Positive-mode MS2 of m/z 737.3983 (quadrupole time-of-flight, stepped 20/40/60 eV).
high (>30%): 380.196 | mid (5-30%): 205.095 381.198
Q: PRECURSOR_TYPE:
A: [2M+Na]+
Q: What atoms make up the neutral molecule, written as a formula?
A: C20H27N3O3
Q: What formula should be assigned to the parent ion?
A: C40H54N6NaO6+
Q: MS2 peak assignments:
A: 205.095 C9H14N2NaO2+
Q: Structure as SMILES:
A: O=C(CCNC(=O)N1CC=C(c2ccc(O)cc2)CC1)NC1CCCC1
